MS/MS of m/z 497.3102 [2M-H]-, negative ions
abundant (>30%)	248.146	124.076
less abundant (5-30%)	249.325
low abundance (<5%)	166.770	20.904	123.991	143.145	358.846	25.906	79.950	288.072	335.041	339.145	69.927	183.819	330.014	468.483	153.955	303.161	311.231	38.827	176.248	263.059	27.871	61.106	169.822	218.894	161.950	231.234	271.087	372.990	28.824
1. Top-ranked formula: C12H19N5O
2. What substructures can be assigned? amide
3. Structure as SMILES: CCCC(NC(=O)C1C2CCCC21)c1nnn[nH]1
4. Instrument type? Bruker timsTOF Pro 2
5. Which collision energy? stepped 20/40/60 eV
6. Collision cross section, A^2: 276.9
